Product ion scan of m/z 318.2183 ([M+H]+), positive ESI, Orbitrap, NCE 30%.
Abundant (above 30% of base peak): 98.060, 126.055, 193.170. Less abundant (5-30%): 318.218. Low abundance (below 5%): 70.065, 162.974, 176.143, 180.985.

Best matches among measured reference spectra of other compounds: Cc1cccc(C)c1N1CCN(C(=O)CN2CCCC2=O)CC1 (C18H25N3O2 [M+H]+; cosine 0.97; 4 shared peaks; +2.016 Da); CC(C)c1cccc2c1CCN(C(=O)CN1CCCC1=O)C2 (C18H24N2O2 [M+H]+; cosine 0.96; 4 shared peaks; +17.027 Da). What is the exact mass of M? 317.2103. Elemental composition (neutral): C18H27N3O2. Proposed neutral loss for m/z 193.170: C6H7NO2. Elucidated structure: O=C1CCCN1CC(=O)N1N=C2CCCCC2C12CCCCC2.
